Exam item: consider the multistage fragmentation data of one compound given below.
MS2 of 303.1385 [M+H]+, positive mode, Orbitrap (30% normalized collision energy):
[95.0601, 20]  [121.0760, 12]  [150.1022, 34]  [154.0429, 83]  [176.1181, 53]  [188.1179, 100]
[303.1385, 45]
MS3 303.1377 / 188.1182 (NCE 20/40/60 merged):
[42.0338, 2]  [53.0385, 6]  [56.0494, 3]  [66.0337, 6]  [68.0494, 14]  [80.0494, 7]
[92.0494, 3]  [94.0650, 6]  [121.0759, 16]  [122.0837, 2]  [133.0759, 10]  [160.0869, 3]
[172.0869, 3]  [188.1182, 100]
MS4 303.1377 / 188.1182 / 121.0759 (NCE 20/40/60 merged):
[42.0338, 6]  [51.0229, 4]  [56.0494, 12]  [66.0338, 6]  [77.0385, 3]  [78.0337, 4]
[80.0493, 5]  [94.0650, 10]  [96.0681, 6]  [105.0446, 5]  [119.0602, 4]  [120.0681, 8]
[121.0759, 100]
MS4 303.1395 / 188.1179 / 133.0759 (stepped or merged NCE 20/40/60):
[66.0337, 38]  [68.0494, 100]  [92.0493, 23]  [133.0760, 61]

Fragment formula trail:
C14H19N6S+, minus C3H5N3S gives C11H14N3+, minus C4H5N gives C7H9N2+
C14H19N6S+, minus C3H5N3S gives C11H14N3+, minus C3H5N gives C8H9N2+
Formula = C14H18N6S
Smiles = Cc1cc(NC2CN(c3nnc(C)s3)C2)nc(C2CC2)n1
